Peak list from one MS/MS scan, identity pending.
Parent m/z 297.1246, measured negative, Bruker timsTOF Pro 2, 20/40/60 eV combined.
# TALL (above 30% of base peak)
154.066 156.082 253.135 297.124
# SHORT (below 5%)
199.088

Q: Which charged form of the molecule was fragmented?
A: [M-H]-
Q: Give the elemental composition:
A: C17H18N2O3
Q: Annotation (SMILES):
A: Cn1c(C(=O)N2CCC(C(=O)O)C2)ccc1-c1ccccc1
